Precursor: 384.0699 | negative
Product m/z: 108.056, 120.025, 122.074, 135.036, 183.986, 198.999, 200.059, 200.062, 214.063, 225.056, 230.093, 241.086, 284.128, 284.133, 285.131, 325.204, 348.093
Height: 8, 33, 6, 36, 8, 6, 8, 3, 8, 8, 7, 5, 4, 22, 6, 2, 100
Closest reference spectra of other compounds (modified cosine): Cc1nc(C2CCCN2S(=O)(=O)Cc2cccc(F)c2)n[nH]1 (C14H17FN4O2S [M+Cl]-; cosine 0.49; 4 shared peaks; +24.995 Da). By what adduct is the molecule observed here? [M+Cl]-. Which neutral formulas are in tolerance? C15H16FN5O2S (-1.1 ppm), C13H19NO10 (-1.1 ppm), C14H23NO5S2 (-3.6 ppm), C10H13F6N5O2 (+9.0 ppm); 85 CHNOPSFCl formulas within 10 ppm. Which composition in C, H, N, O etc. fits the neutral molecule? C15H16FN5O2S. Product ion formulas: 348.093 C15H15FN5O2S-, 198.999 C7H4FN2O2S-, 120.025 C7H3FN-, 108.056 C5H6N3-. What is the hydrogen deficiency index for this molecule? 10. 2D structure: CN1CCN(S(=O)(=O)c2ccc(F)cc2C#N)CC1c1ncc[nH]1. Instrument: Bruker timsTOF Pro 2. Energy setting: 20/40/60 eV combined. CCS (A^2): 177.8.
